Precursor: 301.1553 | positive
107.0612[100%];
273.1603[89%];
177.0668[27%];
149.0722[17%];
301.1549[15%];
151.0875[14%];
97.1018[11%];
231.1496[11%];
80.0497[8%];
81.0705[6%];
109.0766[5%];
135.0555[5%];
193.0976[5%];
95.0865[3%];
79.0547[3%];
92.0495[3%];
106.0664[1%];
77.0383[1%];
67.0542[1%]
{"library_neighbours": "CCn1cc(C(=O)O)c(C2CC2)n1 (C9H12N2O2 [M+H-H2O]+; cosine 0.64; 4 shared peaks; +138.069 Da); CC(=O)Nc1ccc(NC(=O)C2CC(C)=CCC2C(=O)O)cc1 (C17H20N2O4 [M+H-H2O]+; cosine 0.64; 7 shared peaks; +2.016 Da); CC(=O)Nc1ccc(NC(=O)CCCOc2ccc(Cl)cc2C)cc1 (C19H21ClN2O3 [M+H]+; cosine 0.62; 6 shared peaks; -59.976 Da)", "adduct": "[M+H-H2O]+", "formula": "C17H22N2O4", "neutral_losses": "CO (carbon monoxide) to 273.1603", "rdbe": "8", "name": "1-{[(4-acetamidophenyl)carbamoyl]methyl}cyclohexane-1-carboxylic acid", "smiles": "CC(=O)Nc1ccc(NC(=O)CC2(C(=O)O)CCCCC2)cc1", "instrument": "Bruker timsTOF Pro 2", "collision_energy": "stepped 20/40/60 eV", "ccs": "178.4"}
